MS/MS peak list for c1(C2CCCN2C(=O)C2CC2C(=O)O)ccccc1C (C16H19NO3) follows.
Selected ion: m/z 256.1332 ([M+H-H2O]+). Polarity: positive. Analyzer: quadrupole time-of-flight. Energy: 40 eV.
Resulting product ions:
strong (>30%): 105.070 117.071 130.078 145.102
medium (5-30%): 79.055 91.054 103.056 115.055 124.040 128.063 129.071 143.087
Collision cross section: 155.7
